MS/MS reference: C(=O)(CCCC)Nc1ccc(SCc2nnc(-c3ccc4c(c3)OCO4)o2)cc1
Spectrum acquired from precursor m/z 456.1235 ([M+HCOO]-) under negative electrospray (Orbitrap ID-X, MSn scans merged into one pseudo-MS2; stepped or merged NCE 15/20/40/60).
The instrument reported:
#mass/charge	Relative intensity	assignment
41.9984	2	CNO-
44.9979	2	CHO2-
122.0071	8	C6H4NS-
150.0019	58	C7H4NOS-
163.0589	5
207.0721	100	C11H13NOS-
410.1177	32	C21H20N3O4S-
